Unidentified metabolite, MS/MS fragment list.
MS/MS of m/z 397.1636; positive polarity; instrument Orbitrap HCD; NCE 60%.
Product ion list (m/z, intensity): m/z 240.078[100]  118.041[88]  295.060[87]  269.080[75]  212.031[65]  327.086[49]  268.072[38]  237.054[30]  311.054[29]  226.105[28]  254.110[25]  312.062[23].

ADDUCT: [M+H]+
FORMULA: C23H24O6
SMILES: CCCCCOC(=O)COc1ccc2c(=O)c(-c3ccccc3OC)coc2c1
